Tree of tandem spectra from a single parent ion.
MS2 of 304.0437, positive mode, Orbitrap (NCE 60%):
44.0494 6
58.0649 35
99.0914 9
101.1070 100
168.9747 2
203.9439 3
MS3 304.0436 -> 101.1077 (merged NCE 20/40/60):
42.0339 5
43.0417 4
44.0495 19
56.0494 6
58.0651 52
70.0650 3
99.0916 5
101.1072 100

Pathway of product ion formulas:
C12H16Cl2N3S+ -(C7H3Cl2NS)-> C5H13N2+
{"adduct": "[M+H]+", "formula": "C12H15Cl2N3S", "smiles": "CN1CCN(C(=S)Nc2ccc(Cl)c(Cl)c2)CC1"}
